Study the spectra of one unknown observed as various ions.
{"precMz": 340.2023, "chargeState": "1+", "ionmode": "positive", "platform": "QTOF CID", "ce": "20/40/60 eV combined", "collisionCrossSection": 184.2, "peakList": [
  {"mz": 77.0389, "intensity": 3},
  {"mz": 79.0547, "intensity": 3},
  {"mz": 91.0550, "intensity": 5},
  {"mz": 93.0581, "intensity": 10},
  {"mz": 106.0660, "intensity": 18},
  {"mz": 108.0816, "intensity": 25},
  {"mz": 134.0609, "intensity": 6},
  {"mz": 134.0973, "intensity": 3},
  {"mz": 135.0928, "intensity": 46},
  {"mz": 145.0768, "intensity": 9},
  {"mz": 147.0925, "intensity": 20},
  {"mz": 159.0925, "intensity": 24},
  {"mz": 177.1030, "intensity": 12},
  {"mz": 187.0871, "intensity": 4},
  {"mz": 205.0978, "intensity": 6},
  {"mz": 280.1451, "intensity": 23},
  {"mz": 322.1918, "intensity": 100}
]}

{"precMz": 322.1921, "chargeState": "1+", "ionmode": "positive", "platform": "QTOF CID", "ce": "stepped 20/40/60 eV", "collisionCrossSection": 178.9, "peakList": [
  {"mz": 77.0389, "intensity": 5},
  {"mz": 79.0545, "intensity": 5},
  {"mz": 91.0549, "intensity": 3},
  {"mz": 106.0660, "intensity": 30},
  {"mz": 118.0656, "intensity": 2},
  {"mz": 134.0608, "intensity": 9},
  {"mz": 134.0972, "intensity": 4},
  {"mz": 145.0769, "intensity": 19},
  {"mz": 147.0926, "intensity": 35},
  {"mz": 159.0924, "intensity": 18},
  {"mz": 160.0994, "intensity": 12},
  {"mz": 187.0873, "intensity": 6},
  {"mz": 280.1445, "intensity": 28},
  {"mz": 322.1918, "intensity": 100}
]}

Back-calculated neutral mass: 339.1950 from 340.2023 as [M+H]+; 339.1954 from 322.1921 as [M+H-H2O]+.
{"formula": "C20H25N3O2", "fragments": "from the [M+H-H2O]+ precursor, 280.1445 C17H18N3O+; 159.0924 C10H11N2+; 147.0926 C9H11N2+; 145.0769 C9H9N2+; 106.0660 C7H8N+", "smiles": "CC(=O)Nc1ccc(C)cc1NCC(=O)N(c1ccccc1)C(C)C"}
